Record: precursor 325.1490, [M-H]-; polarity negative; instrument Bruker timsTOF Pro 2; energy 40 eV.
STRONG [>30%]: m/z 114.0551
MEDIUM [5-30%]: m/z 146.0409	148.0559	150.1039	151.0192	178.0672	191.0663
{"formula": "C18H19FN4O", "precursor_ion": "C18H18FN4O-", "fragments": "178.0672 C10H9FNO-, 150.1039 C8H12N3-, 148.0559 C9H7FN-, 146.0409 C9H5FN-", "rdbe": "11", "smiles": "O=C(Cc1c[nH]c2cc(F)ccc12)NCc1[nH]nc2c1CCCC2"}
